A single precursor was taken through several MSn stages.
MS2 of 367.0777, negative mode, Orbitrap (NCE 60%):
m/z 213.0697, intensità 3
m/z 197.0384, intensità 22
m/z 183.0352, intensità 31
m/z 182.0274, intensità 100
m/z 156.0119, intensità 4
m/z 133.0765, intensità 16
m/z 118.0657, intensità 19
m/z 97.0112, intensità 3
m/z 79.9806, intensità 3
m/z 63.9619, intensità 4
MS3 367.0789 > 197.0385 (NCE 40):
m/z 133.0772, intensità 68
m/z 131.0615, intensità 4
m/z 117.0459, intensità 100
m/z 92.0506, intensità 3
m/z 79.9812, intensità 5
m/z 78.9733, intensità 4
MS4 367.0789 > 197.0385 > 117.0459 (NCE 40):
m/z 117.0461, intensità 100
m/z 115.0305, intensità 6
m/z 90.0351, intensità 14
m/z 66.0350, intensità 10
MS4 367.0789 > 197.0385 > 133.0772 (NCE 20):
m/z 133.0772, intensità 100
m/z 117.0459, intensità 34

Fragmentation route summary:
C16H19N2O4S2- -(C8H10O2S)-> C8H9N2O2S-
ADDUCT: [M-H]-
FORMULA: C16H20N2O4S2
SMILES: OC(=O)c1cc(CN(C)C(C)c2ccc(S(N)(=O)=O)cc2)c(C)s1
